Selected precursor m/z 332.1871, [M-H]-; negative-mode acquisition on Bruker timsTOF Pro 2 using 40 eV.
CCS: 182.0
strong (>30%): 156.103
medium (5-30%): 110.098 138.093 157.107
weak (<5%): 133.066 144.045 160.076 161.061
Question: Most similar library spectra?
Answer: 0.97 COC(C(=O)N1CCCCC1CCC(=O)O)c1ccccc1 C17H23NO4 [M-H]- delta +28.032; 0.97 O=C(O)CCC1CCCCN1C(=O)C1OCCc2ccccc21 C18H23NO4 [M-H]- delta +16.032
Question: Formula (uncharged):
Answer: C19H27NO4
Question: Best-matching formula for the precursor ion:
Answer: C19H26NO4-
Question: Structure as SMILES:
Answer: COc1ccccc1C(C)CC(=O)N1CCCCC1CCC(=O)O
